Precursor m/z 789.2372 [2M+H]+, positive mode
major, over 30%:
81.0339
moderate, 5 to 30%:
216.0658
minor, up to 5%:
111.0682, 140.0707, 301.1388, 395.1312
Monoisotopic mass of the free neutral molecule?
394.1140
Determine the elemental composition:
C19H17F3N2O4
What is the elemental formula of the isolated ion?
C38H35F6N4O8+
Structure, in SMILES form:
O=C(c1ccc(CN2C(=O)CCC2=O)cc1)N(Cc1ccco1)CC(F)(F)F
Which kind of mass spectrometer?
Bruker timsTOF Pro 2
Collision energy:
60 eV
Collision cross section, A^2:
260.4
